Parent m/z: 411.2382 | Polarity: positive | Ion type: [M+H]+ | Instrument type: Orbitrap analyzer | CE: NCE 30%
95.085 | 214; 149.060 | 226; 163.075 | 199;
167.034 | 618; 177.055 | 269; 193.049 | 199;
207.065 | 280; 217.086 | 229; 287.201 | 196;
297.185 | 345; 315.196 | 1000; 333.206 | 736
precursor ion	C22H35O7+
fragments	333.206 C20H29O4+, 315.196 C20H27O3+, 167.034 C8H7O4+
formula	C22H34O7
np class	Shikimates and Phenylpropanoids / Phenolic acids (C6-C1) / Simple phenolic acids
smiles	Oc1cc(O)c(C(=O)O)c(CC(CCCCCCCCCC(C)O)OC(C)=O)c1
name	2-[(2R,12S)-2-acetyloxy-12-hydroxytridecyl]-4,6-dihydroxybenzoic acid
